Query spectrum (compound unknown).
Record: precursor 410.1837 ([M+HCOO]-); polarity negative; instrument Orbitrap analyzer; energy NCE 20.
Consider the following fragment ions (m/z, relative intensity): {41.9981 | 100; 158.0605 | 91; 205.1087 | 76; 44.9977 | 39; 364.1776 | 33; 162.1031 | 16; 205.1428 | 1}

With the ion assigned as [M+HCOO]-, the free molecule has mass 410.1837 - 44.9982 = 365.1855.
There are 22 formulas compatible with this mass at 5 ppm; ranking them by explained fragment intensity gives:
C11H25FN9O2P +0.6 ppm, 100%
C20H23N5O2 +0.9 ppm, 100%
C17H24FN5O3 -2.2 ppm, 100%
C12H27N7O4S +2.7 ppm, 100%
C15H24ClN9 +3.2 ppm, 100%
Tie-break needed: C20H23N5O2 = C15H24ClN9 on fragment coverage. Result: C20H23N5O2 (+0.9 ppm, RDBE 12).
Assigned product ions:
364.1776 C20H22N5O2-, loss of formic acid from the adduct (CH2O2)
205.1087 C10H13N4O-, loss of C11H11NO3
162.1031 C9H12N3-, loss of C12H12N2O4
158.0605 C10H8NO-, loss of C11H16N4O3
41.9981 CNO-, loss of C20H24N4O3; cyanate
Output: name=3-(5-oxo-1-phenylpyrrolidin-3-yl)-1-[6-(pyrrolidin-1-yl)pyridin-3-yl]urea; formula=C20H23N5O2; smiles=O=C(Nc1ccc(N2CCCC2)nc1)NC1CC(=O)N(c2ccccc2)C1
